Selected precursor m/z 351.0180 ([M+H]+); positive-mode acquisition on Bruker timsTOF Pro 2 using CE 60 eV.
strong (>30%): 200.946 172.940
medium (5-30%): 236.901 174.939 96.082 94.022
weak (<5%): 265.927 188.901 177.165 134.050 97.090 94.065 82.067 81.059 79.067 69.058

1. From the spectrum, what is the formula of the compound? C12H16BrFN2O2S
2. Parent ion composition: C12H17BrFN2O2S+
3. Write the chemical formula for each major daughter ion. 236.901 C6H3BrFO2S+, 172.940 C6H3BrF+, 96.082 C6H10N+, 94.022 C6H3F+, 69.058 C4H7N+
4. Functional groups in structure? primary amine; sulfonamide; benzene ring; piperidine; aryl fluoride; aryl bromide
5. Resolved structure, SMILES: NCC1CCN(S(=O)(=O)c2cc(Br)ccc2F)CC1
6. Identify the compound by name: 1-[1-(5-bromo-2-fluorobenzenesulfonyl)piperidin-4-yl]methanamine
